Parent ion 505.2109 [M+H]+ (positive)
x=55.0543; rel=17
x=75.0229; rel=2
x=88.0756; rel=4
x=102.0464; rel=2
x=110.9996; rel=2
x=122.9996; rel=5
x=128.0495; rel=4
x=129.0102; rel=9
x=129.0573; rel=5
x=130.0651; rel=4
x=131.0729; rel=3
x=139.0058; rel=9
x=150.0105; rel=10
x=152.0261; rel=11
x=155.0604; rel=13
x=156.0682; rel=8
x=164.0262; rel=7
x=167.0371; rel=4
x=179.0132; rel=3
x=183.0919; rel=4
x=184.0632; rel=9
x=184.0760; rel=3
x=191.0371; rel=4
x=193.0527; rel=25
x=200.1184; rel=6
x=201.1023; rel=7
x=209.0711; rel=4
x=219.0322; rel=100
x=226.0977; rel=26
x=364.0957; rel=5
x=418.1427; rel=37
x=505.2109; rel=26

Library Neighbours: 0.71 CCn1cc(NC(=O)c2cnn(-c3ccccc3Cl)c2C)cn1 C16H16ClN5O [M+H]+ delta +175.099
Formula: C27H29ClN6O2
Precursor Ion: C27H30ClN6O2+
Groups: amide; tertiary amine; aniline nitrogen; nitrile; benzene ring; piperidine; morpholine
Smiles: Cc1c(C(=O)Nc2ccc(N3CCC(N4CCOCC4)CC3)c(C#N)c2)cnn1-c1ccc(Cl)cc1
Instrument: Orbitrap ID-X, MSn scans merged into one pseudo-MS2
Collision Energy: NCE 20/40/45/60 merged
